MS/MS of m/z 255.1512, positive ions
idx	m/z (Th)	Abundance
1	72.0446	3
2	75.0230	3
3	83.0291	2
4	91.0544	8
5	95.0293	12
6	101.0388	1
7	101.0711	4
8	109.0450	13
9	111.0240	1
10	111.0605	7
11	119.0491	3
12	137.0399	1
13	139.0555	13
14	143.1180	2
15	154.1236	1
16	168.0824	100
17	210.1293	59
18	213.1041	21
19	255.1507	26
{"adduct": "[M+H]+", "neutral_mass": "254.1431", "candidate_formulas": "C15H23ClO (+0.7 ppm), C10H20F2N2O3 (-1.1 ppm), C13H19FN2O2 (+3.4 ppm), C16H18N2O (+7.9 ppm); 12 CHNOPSFCl formulas within 10 ppm", "formula": "C13H19FN2O2", "precursor_ion": "C13H20FN2O2+", "diagnostic_ions": "109.0450 = fluorobenzyl", "rdbe": "5", "groups": "amide; tertiary amine; benzene ring; aryl fluoride", "smiles": "C(N)(=O)CN(CCOc1ccc(F)cc1)C(C)C", "instrument": "Bruker timsTOF Pro 2", "collision_energy": "stepped 20/40/60 eV", "ccs": "159.0"}
